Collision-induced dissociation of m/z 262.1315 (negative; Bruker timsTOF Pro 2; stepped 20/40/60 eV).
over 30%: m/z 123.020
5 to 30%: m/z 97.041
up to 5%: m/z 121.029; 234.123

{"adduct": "[M-H]-", "candidate_formulas": "C12H17N5O2 (+2.1 ppm), C10H22N3O3P (-4.2 ppm), C7H17F4N5O (+7.0 ppm), C11H21NO6 (+7.2 ppm); 8 CHNOPSFCl formulas within 10 ppm", "formula": "C12H17N5O2", "fragments": "123.020 C5H3N2O2-", "groups": "amide", "smiles": "NC(=O)Cn1cc(C(=O)NCC2(C3CC3)CC2)nn1"}
